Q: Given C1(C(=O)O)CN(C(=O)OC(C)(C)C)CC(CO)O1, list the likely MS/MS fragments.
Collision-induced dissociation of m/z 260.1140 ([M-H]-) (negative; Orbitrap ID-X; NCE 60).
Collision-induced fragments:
[43.0184; 1.00 | 41.0028; 0.55 | 41.9980; 0.41 | 160.0607; 0.25 | 57.0340; 0.17 | 73.0653; 0.11 | 52.0187; 0.11 | 44.0137; 0.09 | 98.0242; 0.04 | 86.0241; 0.03 | 94.0292; 0.02 | 68.0499; 0.02]
